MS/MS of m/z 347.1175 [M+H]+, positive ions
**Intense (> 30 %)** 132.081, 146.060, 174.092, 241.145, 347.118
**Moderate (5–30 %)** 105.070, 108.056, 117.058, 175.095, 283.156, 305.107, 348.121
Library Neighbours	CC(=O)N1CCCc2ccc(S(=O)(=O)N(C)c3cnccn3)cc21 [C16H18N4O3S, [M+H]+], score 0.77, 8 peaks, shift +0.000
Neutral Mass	346.1100
Candidate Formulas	C8H20ClFN8O2S (-0.1 ppm), C16H18N4O3S (+0.8 ppm), C13H24F2O4S2 (+5.2 ppm), C16H23FO3S2 (+8.5 ppm); 88 CHNOPSFCl formulas within 10 ppm
Formula	C16H18N4O3S
Rdbe	10
Name	1-acetyl-N-methyl-N-(pyridazin-3-yl)-1,2,3,4-tetrahydroquinoline-7-sulfonamide
Smiles	CC(=O)N1CCCc2ccc(S(=O)(=O)N(C)c3cccnn3)cc21
Instrument	Bruker timsTOF Pro 2
Collision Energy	stepped 20/40/60 eV
Ccs	173.6
